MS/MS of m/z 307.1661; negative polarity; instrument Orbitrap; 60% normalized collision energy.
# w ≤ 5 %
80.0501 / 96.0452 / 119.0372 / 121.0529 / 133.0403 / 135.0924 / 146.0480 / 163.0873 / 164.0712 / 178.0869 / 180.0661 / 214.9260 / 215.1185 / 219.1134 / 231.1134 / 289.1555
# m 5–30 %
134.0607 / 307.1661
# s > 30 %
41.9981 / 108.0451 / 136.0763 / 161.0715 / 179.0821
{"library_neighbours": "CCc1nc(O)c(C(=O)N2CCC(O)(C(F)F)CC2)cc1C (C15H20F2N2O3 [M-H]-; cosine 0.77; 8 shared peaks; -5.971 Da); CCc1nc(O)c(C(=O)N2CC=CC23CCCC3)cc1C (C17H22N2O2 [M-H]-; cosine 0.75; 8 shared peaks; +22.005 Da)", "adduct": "[M-H]-", "neutral_mass": "308.1736", "candidate_formulas": "C16H24N2O4 (-0.7 ppm), C11H25ClN6O2 (+2.0 ppm), C16H30ClFS (-2.3 ppm); 11 CHNOPSFCl formulas within 5 ppm", "formula": "C16H24N2O4", "fragments": "231.1134 C13H15N2O2-; 179.0821 C9H11N2O2-; 161.0715 C9H9N2O-; 136.0763 C8H10NO-; 134.0607 C8H8NO-; 121.0529 C7H7NO-; 108.0451 C6H6NO-; 41.9981 CNO-", "diagnostic_ions": "41.9981 = cyanate", "smiles": "CCc1[nH]c(=O)c(C(=O)NC2(CCO)CCOCC2)cc1C"}
